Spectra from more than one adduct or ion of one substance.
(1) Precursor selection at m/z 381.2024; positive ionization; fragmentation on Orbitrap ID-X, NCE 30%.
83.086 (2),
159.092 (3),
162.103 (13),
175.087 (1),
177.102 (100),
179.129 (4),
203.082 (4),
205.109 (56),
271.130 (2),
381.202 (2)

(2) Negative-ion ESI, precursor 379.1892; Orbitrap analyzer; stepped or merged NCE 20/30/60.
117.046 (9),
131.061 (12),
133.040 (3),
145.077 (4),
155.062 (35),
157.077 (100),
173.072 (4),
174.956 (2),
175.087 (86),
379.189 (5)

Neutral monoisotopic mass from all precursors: 380.1951 from 381.2024 as [M+H]+; 380.1965 from 379.1892 as [M-H]-.
Formula: C20H24N6O2
Fragments: from the [M+H]+ precursor, 205.109 C10H13N4O+, 203.082 C11H11N2O2+, 179.129 C9H15N4+, 177.102 C10H13N2O+, 162.103 C9H12N3+
Smiles: O=C(Nc1ccccc1N1CCCC1=O)NC1CCCN(c2ncccn2)C1
